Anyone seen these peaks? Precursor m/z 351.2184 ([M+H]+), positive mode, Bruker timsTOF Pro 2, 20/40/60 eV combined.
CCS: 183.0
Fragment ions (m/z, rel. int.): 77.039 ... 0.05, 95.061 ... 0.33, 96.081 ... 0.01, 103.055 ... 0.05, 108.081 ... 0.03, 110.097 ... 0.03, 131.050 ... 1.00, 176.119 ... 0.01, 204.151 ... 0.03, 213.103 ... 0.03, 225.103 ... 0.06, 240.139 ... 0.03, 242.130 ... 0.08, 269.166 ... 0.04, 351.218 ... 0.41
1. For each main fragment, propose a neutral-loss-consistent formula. 269.166 C17H21N2O+, 242.130 C14H16N3O+, 225.103 C14H13N2O+, 131.050 C9H7O+, 103.055 C8H7+, 95.061 C5H7N2+, 77.039 C6H5+
2. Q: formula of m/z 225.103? C14H13N2O+
3. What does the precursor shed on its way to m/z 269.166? C4H6N2
4. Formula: C21H26N4O
5. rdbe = 11
6. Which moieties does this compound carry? secondary amine, tertiary amine, benzene ring, piperidine, furan, imidazole
7. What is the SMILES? Cn1ccnc1CN(Cc1cc2ccccc2o1)C1CC12CCNCC2
